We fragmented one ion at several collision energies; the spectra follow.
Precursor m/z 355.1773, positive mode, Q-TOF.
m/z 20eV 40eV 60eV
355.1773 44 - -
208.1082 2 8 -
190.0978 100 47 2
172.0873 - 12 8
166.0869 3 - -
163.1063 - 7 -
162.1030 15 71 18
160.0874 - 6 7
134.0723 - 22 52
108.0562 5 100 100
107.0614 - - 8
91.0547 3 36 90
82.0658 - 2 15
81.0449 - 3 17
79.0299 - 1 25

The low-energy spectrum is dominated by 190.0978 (C10H12N3O+), the high-energy spectrum by 108.0562 (C5H6N3+).
Question: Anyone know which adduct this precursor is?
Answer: [M+H]+
Question: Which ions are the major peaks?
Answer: 190.0978 C10H12N3O+; 172.0873 C10H10N3+; 162.1030 C9H12N3+; 134.0723 C7H8N3+; 108.0562 C5H6N3+; 91.0547 C7H7+; 82.0658 C5H8N+; 81.0449 C4H5N2+
Question: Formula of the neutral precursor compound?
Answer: C19H22N4O3
Question: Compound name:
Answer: 2-{N-benzyl-1-[1-(pyrazin-2-yl)piperidin-4-yl]formamido}acetic acid
Question: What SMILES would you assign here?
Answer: O=C(O)CN(Cc1ccccc1)C(=O)C1CCN(c2cnccn2)CC1
